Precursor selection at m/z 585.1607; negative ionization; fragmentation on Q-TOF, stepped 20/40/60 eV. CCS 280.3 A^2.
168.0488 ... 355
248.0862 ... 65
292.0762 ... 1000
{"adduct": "[2M-H]-", "formula": "C13H15N3O3S", "fragments": "292.0762 C13H14N3O3S-, 248.0862 C12H14N3OS-, 168.0488 C8H10NOS-", "rdbe": "8", "smiles": "C(=O)(O)Cn1ccc(NC(=O)c2ccc(CCC)s2)n1"}
